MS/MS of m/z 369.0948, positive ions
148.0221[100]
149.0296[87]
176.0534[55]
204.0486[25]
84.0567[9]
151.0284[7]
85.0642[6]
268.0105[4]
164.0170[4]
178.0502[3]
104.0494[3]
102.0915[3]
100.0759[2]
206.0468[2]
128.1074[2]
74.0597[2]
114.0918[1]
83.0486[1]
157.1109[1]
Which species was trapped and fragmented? [M+H]+. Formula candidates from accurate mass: C14H21ClO9 (+0.3 ppm), C10H22FO11P (-2.3 ppm), C16H20N2O4S2 (+2.9 ppm), C11H18FN4O7P (-6.0 ppm); 147 CHNOPSFCl formulas within 10 ppm. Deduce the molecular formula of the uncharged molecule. C16H20N2O4S2. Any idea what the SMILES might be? O=S(=O)(Cc1nc2ccccc2s1)C(C)C(=O)NCC1CCCO1. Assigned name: 2-[(1,3-benzothiazol-2-yl)methanesulfonyl]-N-[(oxolan-2-yl)methyl]propanamide. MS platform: Bruker timsTOF Pro 2. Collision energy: 40 eV. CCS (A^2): 179.8.
